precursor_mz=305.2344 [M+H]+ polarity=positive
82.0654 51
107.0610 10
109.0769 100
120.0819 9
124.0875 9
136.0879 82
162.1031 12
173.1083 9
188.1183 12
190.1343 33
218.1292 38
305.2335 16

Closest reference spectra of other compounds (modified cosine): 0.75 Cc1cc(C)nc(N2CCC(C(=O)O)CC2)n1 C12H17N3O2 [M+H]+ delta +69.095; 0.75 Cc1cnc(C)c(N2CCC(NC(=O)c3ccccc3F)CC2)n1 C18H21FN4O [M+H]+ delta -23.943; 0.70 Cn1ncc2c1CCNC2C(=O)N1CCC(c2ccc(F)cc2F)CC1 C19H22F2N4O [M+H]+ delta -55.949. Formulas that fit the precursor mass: C17H28N4O (+2.7 ppm), C17H36S2 (+4.2 ppm), C16H32O5 (+7.1 ppm), C14H32N4OS (-8.4 ppm); 8 CHNOPSFCl formulas within 10 ppm. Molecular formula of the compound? C17H28N4O. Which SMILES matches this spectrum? Cc1cnc(C)c(N2CCC(C(=O)NC(C)C(C)C)CC2)n1. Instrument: Bruker timsTOF Pro 2. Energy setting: 40 eV. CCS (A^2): 177.0.
